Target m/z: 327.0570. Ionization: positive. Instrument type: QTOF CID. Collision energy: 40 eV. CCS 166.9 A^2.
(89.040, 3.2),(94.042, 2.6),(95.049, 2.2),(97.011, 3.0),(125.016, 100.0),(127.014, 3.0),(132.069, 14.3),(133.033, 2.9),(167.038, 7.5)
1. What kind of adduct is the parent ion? [M+H]+
2. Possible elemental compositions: C14H15ClN2O3S (+1.6 ppm), C13H15N2O4PS (+2.2 ppm), C12H11FN4O4S (+3.7 ppm); 103 CHNOPSFCl formulas within 10 ppm
3. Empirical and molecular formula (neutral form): C14H15ClN2O3S
4. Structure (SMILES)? O=S1(=O)CCCC(c2nc(Cc3ccccc3Cl)no2)C1
